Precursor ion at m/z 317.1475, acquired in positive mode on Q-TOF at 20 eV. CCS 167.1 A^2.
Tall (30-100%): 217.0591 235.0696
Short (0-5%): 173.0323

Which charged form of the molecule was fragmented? [M+H]+. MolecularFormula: C15H19F3N2O2. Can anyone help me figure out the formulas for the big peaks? 235.0696 C9H10F3N2O2+; 217.0591 C9H8F3N2O+. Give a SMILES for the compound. O=C(NCCOC1CCCCC1)c1ncccc1C(F)(F)F.
